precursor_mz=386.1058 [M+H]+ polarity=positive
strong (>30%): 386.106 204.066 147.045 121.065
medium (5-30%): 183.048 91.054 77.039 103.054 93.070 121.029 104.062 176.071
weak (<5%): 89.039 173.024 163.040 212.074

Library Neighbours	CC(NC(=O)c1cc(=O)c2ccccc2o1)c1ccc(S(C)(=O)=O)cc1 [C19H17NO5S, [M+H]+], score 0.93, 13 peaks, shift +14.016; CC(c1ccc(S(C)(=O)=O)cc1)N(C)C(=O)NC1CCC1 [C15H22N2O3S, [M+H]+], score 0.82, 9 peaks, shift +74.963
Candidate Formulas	C20H19NO5S (+0.3 ppm), C26H12FN3 (-7.8 ppm), C15H23ClF2NO4P (-9.4 ppm), C12H19F3N5O2PS (+9.4 ppm); 146 CHNOPSFCl formulas within 10 ppm
Formula	C20H19NO5S
Groups	amide, sulfone, benzene ring
Smiles	CC(c1ccc(S(C)(=O)=O)cc1)N(C)C(=O)c1cc(=O)c2ccccc2o1
Instrument	Bruker timsTOF Pro 2
Collision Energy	stepped 20/40/60 eV
Ccs	178.0
